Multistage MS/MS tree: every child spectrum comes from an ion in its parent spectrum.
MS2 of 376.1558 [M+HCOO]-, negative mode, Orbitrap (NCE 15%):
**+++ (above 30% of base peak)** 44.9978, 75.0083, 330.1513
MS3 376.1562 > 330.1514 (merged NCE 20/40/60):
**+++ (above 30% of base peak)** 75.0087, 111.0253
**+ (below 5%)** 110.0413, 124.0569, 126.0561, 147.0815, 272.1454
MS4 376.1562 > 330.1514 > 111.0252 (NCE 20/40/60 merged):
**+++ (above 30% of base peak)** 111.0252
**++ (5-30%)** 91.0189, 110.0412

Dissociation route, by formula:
C20H23FNO5- -(CH2O2)-> C19H21FNO3- -(C13H17NO2)-> C6H4FO-
1. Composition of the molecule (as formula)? C19H22FNO3
2. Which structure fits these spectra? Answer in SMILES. CC(O)(CCc1ccccc1)CNC(=O)COc1ccc(F)cc1
